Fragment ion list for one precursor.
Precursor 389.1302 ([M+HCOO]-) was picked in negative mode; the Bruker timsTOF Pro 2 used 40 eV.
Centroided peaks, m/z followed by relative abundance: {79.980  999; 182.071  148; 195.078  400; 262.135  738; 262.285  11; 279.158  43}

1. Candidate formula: C17H20N4O2S
2. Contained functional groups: aniline nitrogen; nitrile; sulfonamide; benzene ring; pyridine; piperidine
3. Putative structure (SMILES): C1CC(CS(N)(=O)=O)CCN1c1c(C#N)cnc2c(C)cccc12
4. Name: [1-(3-cyano-8-methylquinolin-4-yl)piperidin-4-yl]methanesulfonamide
